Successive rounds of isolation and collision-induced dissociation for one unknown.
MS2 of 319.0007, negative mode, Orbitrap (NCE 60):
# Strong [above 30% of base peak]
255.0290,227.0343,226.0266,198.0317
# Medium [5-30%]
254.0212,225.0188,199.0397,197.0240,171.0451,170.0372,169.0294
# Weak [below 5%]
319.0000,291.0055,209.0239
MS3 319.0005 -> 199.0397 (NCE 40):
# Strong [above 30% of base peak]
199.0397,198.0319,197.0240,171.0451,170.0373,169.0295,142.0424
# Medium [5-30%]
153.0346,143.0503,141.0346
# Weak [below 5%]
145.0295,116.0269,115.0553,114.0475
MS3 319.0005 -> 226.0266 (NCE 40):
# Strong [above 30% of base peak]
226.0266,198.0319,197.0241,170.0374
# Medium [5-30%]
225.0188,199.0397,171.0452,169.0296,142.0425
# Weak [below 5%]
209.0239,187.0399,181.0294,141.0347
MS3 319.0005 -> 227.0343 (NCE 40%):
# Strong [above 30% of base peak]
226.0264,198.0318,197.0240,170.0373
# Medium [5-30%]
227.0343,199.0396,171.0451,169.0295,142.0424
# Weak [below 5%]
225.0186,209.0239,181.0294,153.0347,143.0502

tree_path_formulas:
C15H8ClO6- -(C2H2ClO2)-> C13H6O4-
C15H8ClO6- -(C2HClO2)-> C13H7O4-
{"adduct": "[M-H]-", "formula": "C15H9ClO6", "class": "Benzenoids > Anthracenes > Anthraquinones", "smiles": "O=C1c2cc(CO)cc(O)c2C(=O)c2c1cc(O)c(Cl)c2O"}
